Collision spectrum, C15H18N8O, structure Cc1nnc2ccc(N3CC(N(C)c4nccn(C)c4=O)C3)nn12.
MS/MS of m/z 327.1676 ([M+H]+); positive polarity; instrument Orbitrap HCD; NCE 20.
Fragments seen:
        mz     I(rel)
  327.1676       1000
  270.1099         49
  218.1039         23
  188.0930        401
  178.0975        109
  166.0974         40
  164.0817        769
  162.0776         21
  140.0815         26
